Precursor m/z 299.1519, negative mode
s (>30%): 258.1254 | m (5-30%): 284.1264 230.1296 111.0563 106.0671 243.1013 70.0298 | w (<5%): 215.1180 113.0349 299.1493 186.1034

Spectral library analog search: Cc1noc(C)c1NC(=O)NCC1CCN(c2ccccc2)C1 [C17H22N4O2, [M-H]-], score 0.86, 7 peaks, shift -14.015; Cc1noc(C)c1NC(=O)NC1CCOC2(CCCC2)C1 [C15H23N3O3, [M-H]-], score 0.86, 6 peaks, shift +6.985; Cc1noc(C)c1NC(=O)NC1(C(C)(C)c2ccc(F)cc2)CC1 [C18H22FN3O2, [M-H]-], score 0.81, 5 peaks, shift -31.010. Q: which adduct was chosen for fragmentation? [M-H]-. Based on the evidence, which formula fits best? C16H20N4O2. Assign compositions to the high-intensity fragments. 284.1264 C15H16N4O2-, 258.1254 C14H16N3O2-, 243.1013 C13H13N3O2-, 111.0563 C5H7N2O-, 106.0671 C7H8N-, 70.0298 C3H4NO-. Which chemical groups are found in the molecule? aniline nitrogen; urea; benzene ring; pyrrolidine. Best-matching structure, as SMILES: Cc1noc(C)c1NC(=O)NC1CCN(c2ccccc2)C1. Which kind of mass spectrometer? Bruker timsTOF Pro 2. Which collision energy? stepped 20/40/60 eV. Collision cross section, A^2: 180.2.
